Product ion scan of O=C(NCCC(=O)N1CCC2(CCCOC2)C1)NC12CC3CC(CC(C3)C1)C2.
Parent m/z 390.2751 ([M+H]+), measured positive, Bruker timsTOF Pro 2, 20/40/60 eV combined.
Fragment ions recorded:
(135.1173 : 9) <C10H15+> | (142.1230 : 17) <C8H16NO+> | (184.1336 : 7) <C10H18NO2+> | (196.1337 : 33) <C11H18NO2+> | (213.1609 : 100) <C11H21N2O2+> | (239.1394 : 8) <C12H19N2O3+> | (390.2756 : 6) <C22H36N3O3+>
CCS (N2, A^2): 208.3
